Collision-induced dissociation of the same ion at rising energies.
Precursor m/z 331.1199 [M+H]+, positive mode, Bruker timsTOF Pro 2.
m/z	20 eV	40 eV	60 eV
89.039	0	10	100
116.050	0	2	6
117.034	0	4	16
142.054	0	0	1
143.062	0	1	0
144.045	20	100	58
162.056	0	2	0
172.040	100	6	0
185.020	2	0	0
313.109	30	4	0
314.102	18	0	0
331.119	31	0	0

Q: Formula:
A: C19H14N4O2
Q: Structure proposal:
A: c1cc(NC(=O)c2cc3ccccc3c(=O)[nH]2)cc(-c2ccn[nH]2)c1
